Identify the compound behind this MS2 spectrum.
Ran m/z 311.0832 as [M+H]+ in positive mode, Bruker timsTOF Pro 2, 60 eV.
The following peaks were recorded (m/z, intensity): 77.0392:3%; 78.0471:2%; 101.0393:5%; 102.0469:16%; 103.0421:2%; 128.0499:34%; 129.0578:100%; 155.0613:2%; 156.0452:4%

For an [M+H]+ ion, the uncharged species has mass 311.0832 - 1.0073 = 310.0759 Da.
Even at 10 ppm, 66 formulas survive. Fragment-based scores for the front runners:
C17H11FN2O3 +1.8 ppm, 100%
C14H16Cl2N4 +2.3 ppm, 100%
C13H10N8S +3.3 ppm, 100%
C20H10N2O2 +5.5 ppm, 100%
C17H11FN2O3 and C14H16Cl2N4 tie on the fragments. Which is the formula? C17H11FN2O3 (+1.8 ppm, RDBE 13).
So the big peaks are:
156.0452 C7H7FNO2+, loss of C10H5NO
129.0578 C9H7N+, loss of C8H5FNO3
128.0499 C9H6N+, loss of C8H6FNO3
Structural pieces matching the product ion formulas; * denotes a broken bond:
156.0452 *Nc1cc(C(=O)O)ccc1F
129.0578 *c1ccc2ncccc2c1
128.0499 *c1ccc2ncccc2c1
Final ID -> O=C(O)c1ccc(F)c(NC(=O)c2ccc3ncccc3c2)c1 | C17H11FN2O3
